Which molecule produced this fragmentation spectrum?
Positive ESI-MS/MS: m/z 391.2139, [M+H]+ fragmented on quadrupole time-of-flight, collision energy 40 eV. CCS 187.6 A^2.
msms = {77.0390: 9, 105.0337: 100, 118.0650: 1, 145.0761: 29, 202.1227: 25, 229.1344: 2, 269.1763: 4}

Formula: C23H26N4O2
Smiles: CC1(C(=O)NCCc2ccc3cn[nH]c3c2)CCCN(C(=O)c2ccccc2)C1
Name: 1-benzoyl-N-[2-(1H-indazol-6-yl)ethyl]-3-methylpiperidine-3-carboxamide
